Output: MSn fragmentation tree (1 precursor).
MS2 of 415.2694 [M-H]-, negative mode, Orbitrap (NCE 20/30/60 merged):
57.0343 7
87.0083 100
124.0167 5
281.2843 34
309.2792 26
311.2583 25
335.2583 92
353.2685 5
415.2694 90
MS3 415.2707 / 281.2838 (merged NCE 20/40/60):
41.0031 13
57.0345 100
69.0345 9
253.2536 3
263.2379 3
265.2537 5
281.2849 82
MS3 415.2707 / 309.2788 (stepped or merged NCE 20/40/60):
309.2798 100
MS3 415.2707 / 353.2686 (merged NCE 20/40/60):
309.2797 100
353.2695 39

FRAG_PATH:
C22H39O7-, minus C3H2O6 gives C19H37O-
C22H39O7-, minus C2H2O5 gives C20H37O2-
C22H39O7-, minus CH2O3 gives C21H37O4-
- State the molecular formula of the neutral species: C22H40O7
- Biosynthetic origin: Fatty acids / Fatty Acids and Conjugates
- Identify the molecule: Agaric acid
- Any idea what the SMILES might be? CCCCCCCCCCCCCCCCC(C(=O)O)C(O)(CC(=O)O)C(=O)O
- Producer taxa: Ischnoderma benzoinum
